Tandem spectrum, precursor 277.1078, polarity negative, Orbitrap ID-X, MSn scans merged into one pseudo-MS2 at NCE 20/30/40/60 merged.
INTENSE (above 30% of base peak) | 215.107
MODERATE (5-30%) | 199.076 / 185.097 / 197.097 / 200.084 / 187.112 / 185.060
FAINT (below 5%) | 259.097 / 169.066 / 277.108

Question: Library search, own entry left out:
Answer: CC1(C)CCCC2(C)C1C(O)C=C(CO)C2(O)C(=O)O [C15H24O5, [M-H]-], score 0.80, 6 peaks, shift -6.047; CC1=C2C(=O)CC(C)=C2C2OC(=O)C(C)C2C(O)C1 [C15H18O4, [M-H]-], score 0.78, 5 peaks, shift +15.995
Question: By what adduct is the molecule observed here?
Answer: [M-H]-
Question: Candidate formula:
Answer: C15H18O5
Question: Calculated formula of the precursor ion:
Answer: C15H17O5-
Question: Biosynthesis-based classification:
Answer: Terpenoids / Sesquiterpenoids / Guaiane sesquiterpenoids
Question: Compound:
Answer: 11beta,13-Dihydrolactucin
Question: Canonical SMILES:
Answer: CC1=C2C(=O)C=C(CO)C2C2OC(=O)C(C)C2C(O)C1
Question: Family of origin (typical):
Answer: Asteraceae
